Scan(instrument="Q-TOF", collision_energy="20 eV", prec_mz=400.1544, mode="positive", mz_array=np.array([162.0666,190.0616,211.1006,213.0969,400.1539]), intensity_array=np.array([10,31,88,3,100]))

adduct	[M+H]+
formula	C20H22ClN5O2
name	6-{2-[4-(2-chlorophenyl)-1,4-diazepan-1-yl]-2-oxoethyl}-5-methyl-4H,7H-pyrazolo[1,5-a]pyrimidin-7-one
smiles	C(C(=O)N1CCCN(c2ccccc2Cl)CC1)c1c(C)[nH]c2ccnn2c1=O
